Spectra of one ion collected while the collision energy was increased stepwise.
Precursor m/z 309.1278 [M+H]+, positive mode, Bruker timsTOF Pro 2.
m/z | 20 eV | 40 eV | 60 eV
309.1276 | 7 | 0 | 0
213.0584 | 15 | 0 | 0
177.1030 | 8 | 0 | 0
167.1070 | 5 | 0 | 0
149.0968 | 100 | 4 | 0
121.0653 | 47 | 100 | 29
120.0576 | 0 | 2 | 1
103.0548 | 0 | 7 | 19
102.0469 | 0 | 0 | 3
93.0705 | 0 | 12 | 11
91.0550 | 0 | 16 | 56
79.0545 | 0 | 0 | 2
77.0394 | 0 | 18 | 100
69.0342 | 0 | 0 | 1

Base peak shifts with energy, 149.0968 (C10H13O+) first, then 77.0394 (C6H5+) at the top of the ramp.
Q: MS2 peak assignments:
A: 213.0584 C10H13O3S+; 149.0968 C10H13O+; 121.0653 C8H9O+; 103.0548 C8H7+; 93.0705 C7H9+; 91.0550 C7H7+; 77.0394 C6H5+
Q: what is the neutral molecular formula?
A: C15H20N2O3S
Q: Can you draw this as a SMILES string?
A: CCOc1cc(S(=O)(=O)n2nc(C)cc2C)c(C)cc1C
